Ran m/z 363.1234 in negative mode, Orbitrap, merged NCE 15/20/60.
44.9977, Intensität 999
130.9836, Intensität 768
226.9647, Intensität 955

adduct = [M+Cl]-
candidate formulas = C10H20N10OS (-0.7 ppm), C17H20N4O3 (+1.4 ppm), C17H28O2S2 (+2.8 ppm), C9H24N6O5S (+3.4 ppm), C12H21ClN8O (+4.0 ppm); 21 CHNOPSFCl formulas within 5 ppm
formula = C17H20N4O3
smiles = COc1ccc(OC)c2c1cc(C(=O)NCCn1ccnc1)n2C
name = N-[2-(1H-imidazol-1-yl)ethyl]-4,7-dimethoxy-1-methyl-1H-indole-2-carboxamide
